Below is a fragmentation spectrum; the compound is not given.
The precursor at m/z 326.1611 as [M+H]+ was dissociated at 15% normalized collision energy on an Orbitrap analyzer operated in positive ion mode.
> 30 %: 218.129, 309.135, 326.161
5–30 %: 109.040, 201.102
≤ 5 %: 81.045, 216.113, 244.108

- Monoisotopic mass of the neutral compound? 325.1539
- Propose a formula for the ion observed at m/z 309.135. C17H17N4O2+
- Empirical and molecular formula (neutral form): C17H19N5O2
- Which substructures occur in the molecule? amide, aniline nitrogen, benzene ring, piperidine
- Any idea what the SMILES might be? N1(c2ccc(C(N)=O)cc2NC(=O)c2ccnnc2)CCCCC1
